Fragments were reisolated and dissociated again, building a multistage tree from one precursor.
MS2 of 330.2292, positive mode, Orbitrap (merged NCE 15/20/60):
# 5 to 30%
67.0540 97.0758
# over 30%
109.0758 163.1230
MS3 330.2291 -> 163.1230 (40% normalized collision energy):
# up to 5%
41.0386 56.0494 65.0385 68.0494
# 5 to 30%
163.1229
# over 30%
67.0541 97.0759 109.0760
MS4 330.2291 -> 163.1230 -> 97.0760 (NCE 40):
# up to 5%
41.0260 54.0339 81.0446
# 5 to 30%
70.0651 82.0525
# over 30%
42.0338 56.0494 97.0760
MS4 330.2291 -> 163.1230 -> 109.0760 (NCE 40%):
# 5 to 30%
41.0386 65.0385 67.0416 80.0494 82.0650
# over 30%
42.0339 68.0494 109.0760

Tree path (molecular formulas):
C18H28N5O+ -(C8H13N3O)-> C10H15N2+ -(C5H6)-> C5H9N2+
C18H28N5O+ -(C8H13N3O)-> C10H15N2+ -(C4H6)-> C6H9N2+
adduct: [M+H]+
formula: C18H27N5O
smiles: Cc1noc(C2CCN(Cc3cn(C)nc3C3CCCC3)CC2)n1
